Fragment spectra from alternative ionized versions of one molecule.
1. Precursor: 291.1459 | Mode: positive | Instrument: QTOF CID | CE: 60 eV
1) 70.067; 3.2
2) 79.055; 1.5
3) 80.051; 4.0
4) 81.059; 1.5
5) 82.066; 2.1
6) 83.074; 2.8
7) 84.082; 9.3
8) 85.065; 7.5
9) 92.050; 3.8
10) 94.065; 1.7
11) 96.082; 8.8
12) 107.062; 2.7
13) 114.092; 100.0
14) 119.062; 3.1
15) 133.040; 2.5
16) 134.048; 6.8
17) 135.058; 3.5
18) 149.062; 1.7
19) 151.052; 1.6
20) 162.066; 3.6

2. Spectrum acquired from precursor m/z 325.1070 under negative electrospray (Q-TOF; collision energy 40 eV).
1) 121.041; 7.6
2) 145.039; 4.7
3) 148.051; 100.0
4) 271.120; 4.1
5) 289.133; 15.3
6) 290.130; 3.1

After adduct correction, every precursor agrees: 290.1386 from 291.1459 as [M+H]+; 290.1376 from 325.1070 as [M+Cl]-.
{"formula": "C14H18N4O3", "fragments": "from the [M+Cl]- precursor, 289.133 C14H17N4O3-, 271.120 C14H15N4O2-, 148.051 C7H6N3O-", "smiles": "OCC1CCCN1CC(=O)Nc1ccc2[nH]c(=O)[nH]c2c1", "name": "2-[(2R)-2-(hydroxymethyl)pyrrolidin-1-yl]-N-(2-oxo-2,3-dihydro-1H-1,3-benzodiazol-5-yl)acetamide"}
